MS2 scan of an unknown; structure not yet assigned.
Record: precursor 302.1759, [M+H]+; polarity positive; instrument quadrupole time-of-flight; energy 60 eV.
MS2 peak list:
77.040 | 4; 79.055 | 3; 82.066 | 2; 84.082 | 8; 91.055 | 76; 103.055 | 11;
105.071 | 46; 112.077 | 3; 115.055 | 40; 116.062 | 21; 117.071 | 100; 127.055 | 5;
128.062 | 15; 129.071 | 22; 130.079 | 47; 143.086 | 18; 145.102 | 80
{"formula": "C18H23NO3", "smiles": "CC1(C(=O)N2CCC(C(=O)O)CC2)CCCc2ccccc21"}
